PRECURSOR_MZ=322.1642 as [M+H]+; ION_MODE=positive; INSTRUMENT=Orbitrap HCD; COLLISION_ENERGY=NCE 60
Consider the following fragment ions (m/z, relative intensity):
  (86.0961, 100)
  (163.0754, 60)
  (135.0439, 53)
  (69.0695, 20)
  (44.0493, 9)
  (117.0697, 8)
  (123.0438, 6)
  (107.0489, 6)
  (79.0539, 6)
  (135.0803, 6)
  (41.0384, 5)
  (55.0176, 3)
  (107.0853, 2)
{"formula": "C17H23NO5", "groups": "carboxylic acid; amide; benzene ring", "smiles": "CCC(C)C(NC(=O)Cc1ccc2c(c1)OCCCO2)C(=O)O"}
